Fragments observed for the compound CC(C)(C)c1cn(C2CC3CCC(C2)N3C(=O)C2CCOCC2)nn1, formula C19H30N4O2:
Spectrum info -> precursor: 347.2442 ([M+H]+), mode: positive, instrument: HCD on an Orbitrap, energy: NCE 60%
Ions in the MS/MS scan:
MAJOR, >30%: 110.0960 [C7H12N+] | MODERATE, 5-30%: 67.0539 [C5H7+], 68.0491 [C4H6N+], 85.0644 [C5H9O+], 93.0695 [C7H9+] | MINOR, <5%: 57.0696 [C4H9+]
